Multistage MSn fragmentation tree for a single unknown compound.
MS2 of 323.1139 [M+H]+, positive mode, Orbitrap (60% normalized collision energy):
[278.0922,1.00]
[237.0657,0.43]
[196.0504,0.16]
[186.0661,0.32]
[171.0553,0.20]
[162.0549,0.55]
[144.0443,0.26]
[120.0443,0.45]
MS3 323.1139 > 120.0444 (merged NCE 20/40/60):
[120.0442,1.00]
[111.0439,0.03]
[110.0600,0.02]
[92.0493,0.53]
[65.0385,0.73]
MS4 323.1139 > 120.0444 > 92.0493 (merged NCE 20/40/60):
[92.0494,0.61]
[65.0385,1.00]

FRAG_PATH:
C17H15N4O3+ -(C10H9N3O2)-> C7H6NO+ -(CO)-> C6H6N+
1. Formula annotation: C17H14N4O3
2. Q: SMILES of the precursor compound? O=C(O)c1ccccc1Nc1ccnc(Nc2cccc(O)c2)n1
3. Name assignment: 4-anilinopyrimidine 8c
